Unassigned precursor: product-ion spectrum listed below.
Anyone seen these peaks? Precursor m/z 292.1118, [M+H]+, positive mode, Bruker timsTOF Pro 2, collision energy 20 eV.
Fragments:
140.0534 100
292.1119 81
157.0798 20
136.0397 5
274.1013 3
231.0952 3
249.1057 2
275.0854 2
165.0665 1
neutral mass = 291.1041
precursor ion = C14H18N3O2S+
fragments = 274.1013 C14H16N3OS+; 157.0798 C7H13N2S+; 140.0534 C7H10NS+; 136.0397 C7H6NO2+
neutral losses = H2O (water) to 274.1013
formula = C14H17N3O2S
rdbe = 8
groups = amide, pyridine, thiazole
smiles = Cc1cc(=O)c(C(=O)NCc2csc(C(C)C)n2)c[nH]1
